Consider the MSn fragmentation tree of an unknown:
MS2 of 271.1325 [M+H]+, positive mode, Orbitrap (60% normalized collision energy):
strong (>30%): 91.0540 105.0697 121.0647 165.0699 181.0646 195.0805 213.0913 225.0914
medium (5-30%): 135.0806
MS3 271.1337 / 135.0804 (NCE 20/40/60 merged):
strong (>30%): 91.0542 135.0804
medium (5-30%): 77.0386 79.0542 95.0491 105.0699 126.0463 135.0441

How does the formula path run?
C17H19O3+, minus C8H8O2 gives C9H11O+
Question: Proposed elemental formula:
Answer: C17H18O3
Question: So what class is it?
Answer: Phenylpropanoids and polyketides > Stilbenes
Question: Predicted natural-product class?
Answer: Shikimates and Phenylpropanoids / Stilbenoids / Monomeric stilbenes
Question: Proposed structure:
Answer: COc1ccc(C=Cc2cc(OC)cc(OC)c2)cc1
Question: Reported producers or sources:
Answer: Virola elongata, Streptomyces avermitilis
